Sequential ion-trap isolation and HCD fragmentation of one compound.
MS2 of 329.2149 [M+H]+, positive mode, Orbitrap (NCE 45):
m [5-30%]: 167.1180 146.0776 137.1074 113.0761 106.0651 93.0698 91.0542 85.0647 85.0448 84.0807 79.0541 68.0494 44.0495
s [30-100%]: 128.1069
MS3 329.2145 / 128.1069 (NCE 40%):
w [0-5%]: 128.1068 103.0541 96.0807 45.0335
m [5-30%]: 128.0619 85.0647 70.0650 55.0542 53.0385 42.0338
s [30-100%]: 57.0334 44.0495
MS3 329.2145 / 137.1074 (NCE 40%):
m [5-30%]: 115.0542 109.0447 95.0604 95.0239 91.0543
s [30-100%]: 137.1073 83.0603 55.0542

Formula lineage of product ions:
C16H27F2N4O+, minus C9H13F2N3 gives C7H14NO+
formula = C16H26F2N4O
smiles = COC1CCN(Cc2cn(CCC3CCCC3(F)F)nn2)CC1
